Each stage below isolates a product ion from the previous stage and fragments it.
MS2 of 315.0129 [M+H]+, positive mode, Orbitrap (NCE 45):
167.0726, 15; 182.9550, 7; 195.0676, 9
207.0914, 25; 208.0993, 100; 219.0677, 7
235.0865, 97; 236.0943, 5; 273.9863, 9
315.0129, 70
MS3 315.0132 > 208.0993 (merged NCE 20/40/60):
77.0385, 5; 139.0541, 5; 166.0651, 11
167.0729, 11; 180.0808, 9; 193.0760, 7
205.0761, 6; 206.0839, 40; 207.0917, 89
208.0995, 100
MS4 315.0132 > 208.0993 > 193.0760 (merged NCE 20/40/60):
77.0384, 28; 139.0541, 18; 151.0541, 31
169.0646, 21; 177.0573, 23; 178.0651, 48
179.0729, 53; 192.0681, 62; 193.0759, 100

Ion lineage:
C15H12BrN2O+ -(CBrO)-> C14H12N2+ -(CH3)-> C13H9N2+
What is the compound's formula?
C15H11BrN2O
SMILES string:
n1(-c2ccc(Br)cc2)nc(C)c2ccccc(=O)c21
